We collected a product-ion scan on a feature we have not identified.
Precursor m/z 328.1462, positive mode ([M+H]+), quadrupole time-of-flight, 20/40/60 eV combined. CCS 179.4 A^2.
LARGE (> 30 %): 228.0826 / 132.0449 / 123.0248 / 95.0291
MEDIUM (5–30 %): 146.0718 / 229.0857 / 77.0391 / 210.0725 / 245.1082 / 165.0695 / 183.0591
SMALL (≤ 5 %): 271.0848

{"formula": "C18H18FN3O2", "smiles": "O=C(NCc1cccc(NC(=O)c2cccc(F)c2)c1)NC1CC1"}
